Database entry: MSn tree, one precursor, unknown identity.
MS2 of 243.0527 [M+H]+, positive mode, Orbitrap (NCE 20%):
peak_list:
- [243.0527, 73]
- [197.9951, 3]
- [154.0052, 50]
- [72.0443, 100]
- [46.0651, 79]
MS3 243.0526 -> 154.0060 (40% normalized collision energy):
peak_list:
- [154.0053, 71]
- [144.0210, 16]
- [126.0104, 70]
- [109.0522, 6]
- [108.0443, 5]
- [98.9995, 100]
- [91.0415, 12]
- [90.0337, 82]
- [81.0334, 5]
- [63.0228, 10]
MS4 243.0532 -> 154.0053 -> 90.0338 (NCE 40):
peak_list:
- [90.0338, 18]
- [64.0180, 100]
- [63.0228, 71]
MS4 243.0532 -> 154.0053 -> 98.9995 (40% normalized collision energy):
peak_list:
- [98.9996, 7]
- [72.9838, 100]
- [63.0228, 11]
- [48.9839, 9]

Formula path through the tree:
C10H12ClN2O3+ -(C3H7NO2)-> C7H5ClNO+ -(CHClO)-> C6H4N+
C10H12ClN2O3+ -(C3H7NO2)-> C7H5ClNO+ -(C2HNO)-> C5H4Cl+
1. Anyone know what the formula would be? C10H11ClN2O3
2. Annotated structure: O=C(Nc1ccc(C(=O)O)c(Cl)c1)N(C)C
